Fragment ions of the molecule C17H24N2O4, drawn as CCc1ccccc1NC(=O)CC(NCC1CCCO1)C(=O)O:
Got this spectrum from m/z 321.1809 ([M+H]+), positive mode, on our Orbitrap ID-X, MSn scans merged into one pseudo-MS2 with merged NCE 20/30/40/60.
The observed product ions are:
peak_mz | 44.049 | 51.023 | 56.049 | 77.038 | 79.054 | 84.081 | 93.057 | 94.065 | 95.049 | 105.070 | 112.076 | 122.096 | 154.086 | 158.081 | 164.107 | 275.175
norm. int. | 244 | 397 | 269 | 420 | 154 | 473 | 376 | 1000 | 253 | 309 | 266 | 810 | 219 | 193 | 260 | 282
label | C2H6N+ | C4H3+ | C3H6N+ | C6H5+ | C6H7+ | C5H10N+ | C6H7N+ | C6H8N+ | C6H7O+ | C8H9+ | C6H10NO+ | C8H12N+ | C8H12NO2+ | C7H12NO3+ | C10H14NO+ | C16H23N2O2+
